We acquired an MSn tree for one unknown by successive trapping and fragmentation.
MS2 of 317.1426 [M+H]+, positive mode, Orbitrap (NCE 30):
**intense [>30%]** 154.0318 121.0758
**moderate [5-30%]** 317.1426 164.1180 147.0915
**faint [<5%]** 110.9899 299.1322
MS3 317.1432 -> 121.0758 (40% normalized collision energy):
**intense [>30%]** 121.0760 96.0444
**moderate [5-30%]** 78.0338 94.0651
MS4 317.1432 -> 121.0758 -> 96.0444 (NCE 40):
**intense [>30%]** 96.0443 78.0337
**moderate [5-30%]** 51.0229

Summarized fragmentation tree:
C16H21N4OS+ -(C9H12N2OS)-> C7H9N2+
FORMULA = C16H20N4OS
SMILES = O=C(NCCN1CCN(c2ccccn2)CC1)c1cccs1
